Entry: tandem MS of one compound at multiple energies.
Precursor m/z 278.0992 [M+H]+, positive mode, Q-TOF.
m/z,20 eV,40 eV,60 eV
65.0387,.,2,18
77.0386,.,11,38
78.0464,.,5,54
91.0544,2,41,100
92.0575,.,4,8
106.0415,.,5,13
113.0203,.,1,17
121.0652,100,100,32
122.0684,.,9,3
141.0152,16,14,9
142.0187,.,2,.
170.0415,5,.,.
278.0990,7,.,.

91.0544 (C7H7+) becomes the base peak at high energy, while 121.0652 (C8H9O+) holds that role at low energy.
Formula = C15H13F2NO2
Smiles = COc1cccc(CNC(=O)c2cc(F)ccc2F)c1
